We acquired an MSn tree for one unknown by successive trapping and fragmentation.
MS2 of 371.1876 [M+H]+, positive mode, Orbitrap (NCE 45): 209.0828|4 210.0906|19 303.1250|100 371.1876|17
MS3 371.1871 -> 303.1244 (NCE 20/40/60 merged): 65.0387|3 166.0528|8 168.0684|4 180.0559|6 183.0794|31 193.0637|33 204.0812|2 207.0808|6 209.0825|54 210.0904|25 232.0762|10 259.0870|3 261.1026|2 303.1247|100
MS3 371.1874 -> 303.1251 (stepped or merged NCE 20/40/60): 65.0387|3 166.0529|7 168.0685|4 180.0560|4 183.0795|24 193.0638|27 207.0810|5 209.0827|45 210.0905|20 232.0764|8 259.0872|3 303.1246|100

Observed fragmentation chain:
C23H23N4O+ -(C5H8)-> C18H15N4O+
C23H23N4O+ -(C5H8)-> C18H15N4O+
What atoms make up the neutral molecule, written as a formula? C23H22N4O. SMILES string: Nc1ncnc2c1c(-c1ccc(Oc3ccccc3)cc1)cn2C1CCCC1.
